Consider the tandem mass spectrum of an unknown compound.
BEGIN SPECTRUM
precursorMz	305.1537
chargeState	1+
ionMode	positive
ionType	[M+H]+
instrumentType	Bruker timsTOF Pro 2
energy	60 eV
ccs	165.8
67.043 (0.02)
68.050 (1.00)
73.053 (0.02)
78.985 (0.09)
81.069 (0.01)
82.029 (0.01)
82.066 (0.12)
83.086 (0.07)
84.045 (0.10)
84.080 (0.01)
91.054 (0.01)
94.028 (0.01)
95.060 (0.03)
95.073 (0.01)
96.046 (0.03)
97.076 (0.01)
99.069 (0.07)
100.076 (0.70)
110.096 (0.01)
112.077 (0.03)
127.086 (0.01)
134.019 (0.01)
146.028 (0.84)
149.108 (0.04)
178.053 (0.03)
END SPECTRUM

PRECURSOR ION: C13H25N2O4S+
FRAGMENTS: 146.028 C5H8NO2S+, 100.076 C5H10NO+, 99.069 C5H9NO+, 84.045 C4H6NO+, 83.086 C6H11+, 82.066 C5H8N+, 78.985 CH3O2S+, 68.050 C4H6N+
FORMULA: C13H24N2O4S
RDBE: 3
SMILES: COC1CC(C(=O)N2CCCC2(C)C)N(S(C)(=O)=O)C1
NAME: (2R,4S)-2-(2,2-dimethylpyrrolidine-1-carbonyl)-1-methanesulfonyl-4-methoxypyrrolidine
